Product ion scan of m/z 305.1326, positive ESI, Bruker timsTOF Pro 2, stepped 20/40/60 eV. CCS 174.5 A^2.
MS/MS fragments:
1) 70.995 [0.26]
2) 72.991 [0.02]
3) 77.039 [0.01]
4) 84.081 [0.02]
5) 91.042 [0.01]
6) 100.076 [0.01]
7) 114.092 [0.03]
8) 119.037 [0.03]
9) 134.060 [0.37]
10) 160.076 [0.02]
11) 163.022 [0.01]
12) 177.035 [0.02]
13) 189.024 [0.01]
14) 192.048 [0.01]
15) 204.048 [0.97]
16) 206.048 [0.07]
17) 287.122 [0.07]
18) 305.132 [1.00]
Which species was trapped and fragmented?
[M+H]+
What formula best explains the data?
C16H20N2O2S
What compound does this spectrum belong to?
1-{[2-(3-methoxyphenyl)-1,3-thiazol-4-yl]methyl}piperidin-3-ol
Annotation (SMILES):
COc1cccc(-c2nc(CN3CCCC(O)C3)cs2)c1
